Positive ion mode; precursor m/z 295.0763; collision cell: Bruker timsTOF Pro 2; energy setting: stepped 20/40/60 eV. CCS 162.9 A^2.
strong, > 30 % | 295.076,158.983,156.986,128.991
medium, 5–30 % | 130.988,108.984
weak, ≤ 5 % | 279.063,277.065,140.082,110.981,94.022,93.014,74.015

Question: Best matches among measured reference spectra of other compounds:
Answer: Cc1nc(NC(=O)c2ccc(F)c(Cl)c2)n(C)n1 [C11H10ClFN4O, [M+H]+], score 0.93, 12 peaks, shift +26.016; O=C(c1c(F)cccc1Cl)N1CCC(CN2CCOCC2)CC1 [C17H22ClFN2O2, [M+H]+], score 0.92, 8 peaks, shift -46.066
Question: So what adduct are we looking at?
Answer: [M+H]+
Question: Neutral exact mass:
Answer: 294.0684
Question: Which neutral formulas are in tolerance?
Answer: C14H10N6S (+0.9 ppm), C9H13F2N4O3P (-1.1 ppm), C13H12ClFN4O (+2.2 ppm), C10H18N2O4S2 (-6.0 ppm); 56 CHNOPSFCl formulas within 10 ppm
Question: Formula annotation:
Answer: C13H12ClFN4O
Question: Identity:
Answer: 2-chloro-6-fluoro-N-{5H,6H,7H,8H-[1,2,4]triazolo[4,3-a]pyridin-3-yl}benzamide
Question: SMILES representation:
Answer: O=C(Nc1nnc2n1CCCC2)c1c(F)cccc1Cl
